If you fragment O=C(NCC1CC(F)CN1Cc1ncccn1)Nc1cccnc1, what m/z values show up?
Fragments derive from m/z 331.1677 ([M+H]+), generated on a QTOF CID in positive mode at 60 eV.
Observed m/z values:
78.035 (50), 80.050 (138), 93.045 (68), 94.030 (31), 94.053 (52), 94.066 (73), 95.062 (45), 101.064 (33), 107.061 (236), 114.072 (37), 121.040 (999), 157.078 (40), 172.088 (30), 174.104 (55), 194.110 (33)
